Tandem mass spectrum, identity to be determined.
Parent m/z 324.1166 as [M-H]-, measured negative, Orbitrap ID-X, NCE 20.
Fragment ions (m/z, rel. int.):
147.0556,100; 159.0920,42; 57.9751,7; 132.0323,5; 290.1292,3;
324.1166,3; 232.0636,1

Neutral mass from [M-H]-: 324.1166 + 1.0073 = 325.1239 Da.
We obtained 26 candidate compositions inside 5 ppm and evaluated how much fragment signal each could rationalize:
C8H17F2N9OS -1.9 ppm, 97%
C18H19N3OS -3.1 ppm, 100%
C9H18F2N7O2P +3.4 ppm, 94%
C18H16FN3O2 +3.8 ppm, 94%
C8H14F3N9O2 +5.0 ppm, 94%
Of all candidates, C18H19N3OS explains the product ions best (-3.1 ppm, RDBE 11).
Given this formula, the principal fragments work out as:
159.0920 C10H11N2-, loss of C8H7NOS
57.9751 CNS-, loss of C17H18N2O
Bond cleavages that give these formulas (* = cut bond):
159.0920 *NCCc1c[nH]c2ccccc12
Our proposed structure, COc1ccc(NC(=S)NCCc2c[nH]c3ccccc23)cc1, matches the formula C18H19N3OS.
